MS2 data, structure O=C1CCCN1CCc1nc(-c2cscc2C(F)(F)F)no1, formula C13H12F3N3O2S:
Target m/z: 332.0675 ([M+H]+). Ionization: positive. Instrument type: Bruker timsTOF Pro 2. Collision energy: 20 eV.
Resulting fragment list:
pic 86.061 / 48 | pic 98.061 / 15 | pic 140.071 / 19 | pic 227.009 / 100 | pic 247.015 / 69 | pic 312.061 / 5 | pic 332.068 / 27
